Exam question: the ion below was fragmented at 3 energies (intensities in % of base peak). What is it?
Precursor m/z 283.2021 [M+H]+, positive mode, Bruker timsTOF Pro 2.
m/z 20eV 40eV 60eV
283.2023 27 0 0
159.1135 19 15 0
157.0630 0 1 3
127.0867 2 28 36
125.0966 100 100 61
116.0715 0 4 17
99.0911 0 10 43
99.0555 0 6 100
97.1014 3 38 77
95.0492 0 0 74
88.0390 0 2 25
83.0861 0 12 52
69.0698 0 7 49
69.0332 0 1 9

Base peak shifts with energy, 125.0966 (C8H13O+) first, then 99.0555 (C4H7N2O+) at the top of the ramp.
Q: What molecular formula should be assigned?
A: C15H26N2O3
Q: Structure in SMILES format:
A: COC(=O)N1CCCN(C(=O)C2C(C)(C)C2(C)C)CC1
